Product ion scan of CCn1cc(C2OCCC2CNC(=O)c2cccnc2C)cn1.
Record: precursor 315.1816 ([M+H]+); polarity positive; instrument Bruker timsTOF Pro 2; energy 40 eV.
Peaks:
#	mass/charge	RA	Annotation
1	120.0448	100.0	C7H6NO+
2	167.1186	38.6	C9H15N2O+
3	92.0499	37.1	C6H6N+
4	179.1185	32.4	C10H15N2O+
5	149.1079	18.5	C9H13N2+
6	109.0764	17.4	C6H9N2+
7	149.0715	14.0	C8H9N2O+
8	83.0498	12.3	C5H7O+
Collision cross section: 178.0
